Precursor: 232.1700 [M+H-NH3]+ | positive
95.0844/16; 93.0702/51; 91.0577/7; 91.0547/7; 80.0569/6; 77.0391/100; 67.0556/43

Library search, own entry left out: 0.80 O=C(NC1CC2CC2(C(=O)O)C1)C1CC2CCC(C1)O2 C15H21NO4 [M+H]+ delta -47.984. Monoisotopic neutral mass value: 248.1889. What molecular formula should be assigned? C15H24N2O. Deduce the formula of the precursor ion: C15H22NO+. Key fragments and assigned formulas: 95.0844 C7H11+; 93.0702 C7H9+; 91.0547 C7H7+; 77.0391 C6H5+; 67.0556 C5H7+. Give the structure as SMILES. NC1CC2CC(C(=O)NC3CCC=CCC3)CC12. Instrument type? Bruker timsTOF Pro 2. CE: 60 eV.
